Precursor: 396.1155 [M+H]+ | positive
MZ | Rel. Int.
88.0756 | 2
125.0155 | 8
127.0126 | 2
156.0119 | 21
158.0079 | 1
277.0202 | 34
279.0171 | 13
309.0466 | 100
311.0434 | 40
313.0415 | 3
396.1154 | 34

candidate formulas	C13H17ClF3N7O2 (-0.5 ppm), C18H22ClN3O3S (+3.0 ppm), C14H26N3O4PS2 (-5.1 ppm); 164 CHNOPSFCl formulas within 10 ppm
formula	C18H22ClN3O3S
precursor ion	C18H23ClN3O3S+
fragments	309.0466 C14H14ClN2O2S+; 277.0202 C13H10ClN2OS+; 156.0119 C6H6NO2S+; 125.0155 C7H6Cl+
diagnostic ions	125.0155 = chlorobenzyl
groups	amide; methoxy; tertiary amine; benzene ring; morpholine; thiazole; aryl chloride
smiles	COCc1ncsc1C(=O)NCC(c1ccc(Cl)cc1)N1CCOCC1
name	N-[2-(4-chlorophenyl)-2-(morpholin-4-yl)ethyl]-4-(methoxymethyl)-1,3-thiazole-5-carboxamide
instrument	Bruker timsTOF Pro 2
collision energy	20 eV
ccs	192.1
